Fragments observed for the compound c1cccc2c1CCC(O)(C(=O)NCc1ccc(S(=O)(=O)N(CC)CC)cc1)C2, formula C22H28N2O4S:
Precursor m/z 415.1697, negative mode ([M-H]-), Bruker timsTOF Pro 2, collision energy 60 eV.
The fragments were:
MZ I annotation
102.0332 0.91 C7H4N-
104.0505 0.57 C7H6N-
120.0441 0.41
131.0391 0.15 C8H5NO-
139.9946 0.87 C6H4O2S-
143.0499 0.34
154.0104 0.16 C7H6O2S-
168.0129 1.00 C7H6NO2S-
Ion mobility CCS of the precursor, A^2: 210.8
